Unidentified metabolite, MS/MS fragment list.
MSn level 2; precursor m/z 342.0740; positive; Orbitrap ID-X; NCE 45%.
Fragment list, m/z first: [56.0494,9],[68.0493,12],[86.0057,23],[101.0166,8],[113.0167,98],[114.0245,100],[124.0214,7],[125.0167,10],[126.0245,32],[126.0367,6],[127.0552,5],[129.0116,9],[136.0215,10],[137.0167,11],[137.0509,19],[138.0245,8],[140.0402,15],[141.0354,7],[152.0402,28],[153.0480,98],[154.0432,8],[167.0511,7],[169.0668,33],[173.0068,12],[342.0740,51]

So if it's [M+H]+, the molecule itself is 342.0740 - 1.0073 = 341.0667 Da.
Entry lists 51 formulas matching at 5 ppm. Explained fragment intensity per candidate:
C14H16FN3O2S2 -0.2 ppm, 100%
C12H18F2NO4PS +1.5 ppm, 100%
C11H14F3N3O4S +3.0 ppm, 100%
C11H17F2N3O3S2 -3.6 ppm, 100%
On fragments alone C14H16FN3O2S2 and C11H14F3N3O4S are a draw. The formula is C14H16FN3O2S2 (-0.2 ppm, RDBE 8).
What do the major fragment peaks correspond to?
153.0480 C7H9N2S+, loss of C7H8FNO2S
152.0402 C7H8N2S+, loss of C7H9FNO2S
126.0245 C5H6N2S+, loss of C9H11FNO2S
114.0245 C4H6N2S+, loss of C10H11FNO2S
113.0167 C4H5N2S+, loss of C10H12FNO2S
Bond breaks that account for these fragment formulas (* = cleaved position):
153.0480 *C1CCN(c2nccs2)C1
152.0402 *C1CCN(c2nccs2)C1
Formula C14H16FN3O2S2 - structure Cc1cc(S(=O)(=O)NC2CCN(c3nccs3)C2)ccc1F.
